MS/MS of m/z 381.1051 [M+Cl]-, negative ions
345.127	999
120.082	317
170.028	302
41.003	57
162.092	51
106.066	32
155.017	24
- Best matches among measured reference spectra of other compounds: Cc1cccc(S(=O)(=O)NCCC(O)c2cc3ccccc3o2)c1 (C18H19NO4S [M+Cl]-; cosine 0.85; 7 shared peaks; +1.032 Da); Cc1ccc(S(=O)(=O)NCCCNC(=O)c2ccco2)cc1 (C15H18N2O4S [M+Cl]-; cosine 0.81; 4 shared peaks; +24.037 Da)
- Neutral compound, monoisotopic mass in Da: 346.1351
- Which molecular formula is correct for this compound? C18H22N2O3S
- Which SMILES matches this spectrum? N(CCC(=O)Nc1c(C)cccc1C)S(=O)(=O)c1ccc(C)cc1
- Which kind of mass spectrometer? Orbitrap ID-X, MSn scans merged into one pseudo-MS2
- Collision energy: NCE 15/20/40/60 merged
